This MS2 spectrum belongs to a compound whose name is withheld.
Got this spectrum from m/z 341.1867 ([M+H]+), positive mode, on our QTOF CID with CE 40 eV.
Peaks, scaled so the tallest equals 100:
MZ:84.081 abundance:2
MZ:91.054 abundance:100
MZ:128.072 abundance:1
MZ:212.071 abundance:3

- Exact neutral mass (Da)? 340.1787
- What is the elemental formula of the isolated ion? C20H25N2O3+
- Molecular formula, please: C20H24N2O3
- Double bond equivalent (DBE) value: 10
- Which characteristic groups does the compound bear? amide; benzene ring; pyridine; piperidine
- What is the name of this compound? 2-(benzyloxy)-5-(3-ethoxypiperidine-1-carbonyl)pyridine
- Structure, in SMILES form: CCOC1CCCN(C(=O)c2ccc(OCc3ccccc3)nc2)C1
